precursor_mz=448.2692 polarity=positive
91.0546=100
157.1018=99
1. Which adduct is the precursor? [M+H-H2O]+
2. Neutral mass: 465.2727
3. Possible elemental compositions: C25H39NO7 (-0.4 ppm), C15H37F2N7O7 (+0.5 ppm), C18H39N7O5S (-1.8 ppm); 39 CHNOPSFCl formulas within 5 ppm
4. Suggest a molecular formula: C25H39NO7
5. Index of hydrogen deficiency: 7
6. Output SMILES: COC1CC(=O)C23C(=O)NC(CC(C)C)C2C(C)=C(C)C(OO)C3C=C(C)CCC(O)C1O
7. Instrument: Orbitrap ID-X
8. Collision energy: NCE 60%
